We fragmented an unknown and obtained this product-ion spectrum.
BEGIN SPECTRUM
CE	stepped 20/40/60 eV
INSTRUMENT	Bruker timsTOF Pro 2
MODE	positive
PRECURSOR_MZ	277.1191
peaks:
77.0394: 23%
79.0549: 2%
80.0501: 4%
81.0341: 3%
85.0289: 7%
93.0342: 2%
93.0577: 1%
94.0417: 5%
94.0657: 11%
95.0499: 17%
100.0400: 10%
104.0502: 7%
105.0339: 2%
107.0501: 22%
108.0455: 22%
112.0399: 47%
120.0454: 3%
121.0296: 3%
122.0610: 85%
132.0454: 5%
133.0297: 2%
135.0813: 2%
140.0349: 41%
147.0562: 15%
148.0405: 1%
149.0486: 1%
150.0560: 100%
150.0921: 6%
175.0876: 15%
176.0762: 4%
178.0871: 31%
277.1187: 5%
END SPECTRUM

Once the [M+H]+ adduct is accounted for, M = 277.1191 - 1.0073 = 276.1118 Da.
Got 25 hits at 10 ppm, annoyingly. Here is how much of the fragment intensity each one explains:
C14H16N2O4 +3.0 ppm, 99%
C9H17ClN6O2 +6.1 ppm, 72%
C8H17N6O3P +6.7 ppm, 95%
Highest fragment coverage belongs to C14H16N2O4, which deviates by +3.0 ppm and has RDBE 8.
Interpreting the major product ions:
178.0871 C10H12NO2+, loss of C4H5NO2
150.0560 C8H8NO2+, loss of C6H9NO2
140.0349 C6H6NO3+, loss of C8H11NO
122.0610 C7H8NO+, loss of C7H9NO3
112.0399 C5H6NO2+, loss of C9H11NO2
Compound: c1(NC(=O)COc2cc(C)on2)ccc(OCC)cc1; Formula: C14H16N2O4
